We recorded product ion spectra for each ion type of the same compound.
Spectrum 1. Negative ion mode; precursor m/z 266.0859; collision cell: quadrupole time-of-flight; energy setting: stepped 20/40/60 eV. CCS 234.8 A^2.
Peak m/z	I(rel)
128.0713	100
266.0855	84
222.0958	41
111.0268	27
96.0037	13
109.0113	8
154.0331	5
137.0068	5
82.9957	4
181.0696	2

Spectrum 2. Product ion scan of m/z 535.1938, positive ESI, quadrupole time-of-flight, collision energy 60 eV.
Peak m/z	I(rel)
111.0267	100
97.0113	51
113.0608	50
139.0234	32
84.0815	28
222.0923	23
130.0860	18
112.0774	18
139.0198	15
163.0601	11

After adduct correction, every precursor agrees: 267.0932 from 266.0859 as [M-H]-; 267.0933 from 535.1938 as [2M+H]+.
1. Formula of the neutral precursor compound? C13H17NO3S
2. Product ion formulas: from the [2M+H]+ precursor, 130.0860 C6H12NO2+, 113.0608 C6H9O2+, 111.0267 C6H7S+, 97.0113 C5H5S+, 84.0815 C5H10N+
3. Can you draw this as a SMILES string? CC(NC(=O)CCc1ccsc1)(C(=O)O)C1CC1
